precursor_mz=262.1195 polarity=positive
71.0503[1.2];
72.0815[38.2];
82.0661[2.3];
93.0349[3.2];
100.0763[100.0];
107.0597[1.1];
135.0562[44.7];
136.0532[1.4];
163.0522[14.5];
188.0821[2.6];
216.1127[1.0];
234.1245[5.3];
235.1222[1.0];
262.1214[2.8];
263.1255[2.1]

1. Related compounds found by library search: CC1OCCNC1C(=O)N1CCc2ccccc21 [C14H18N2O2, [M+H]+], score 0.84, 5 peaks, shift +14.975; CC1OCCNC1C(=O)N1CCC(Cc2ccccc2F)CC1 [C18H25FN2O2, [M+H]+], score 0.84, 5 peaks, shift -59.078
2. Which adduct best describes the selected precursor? [M+H]+
3. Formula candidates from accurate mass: C11H20NO4P (-3.0 ppm), C13H15N3O3 (+3.4 ppm), C10H19ClF3NO (+5.7 ppm), C9H19F3NO2P (+6.4 ppm), C7H16N7O2P (+7.3 ppm); 15 CHNOPSFCl formulas within 10 ppm
4. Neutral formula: C13H15N3O3
5. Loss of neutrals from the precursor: CO (carbon monoxide) to 234.1245
6. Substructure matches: phenol, secondary amine, benzene ring
7. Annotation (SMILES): Oc1cccc(-c2noc(CNC3CCOC3)n2)c1
8. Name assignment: 3-(5-{[(oxolan-3-yl)amino]methyl}-1,2,4-oxadiazol-3-yl)phenol
9. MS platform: Bruker timsTOF Pro 2
10. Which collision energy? 20 eV
11. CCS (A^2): 159.8
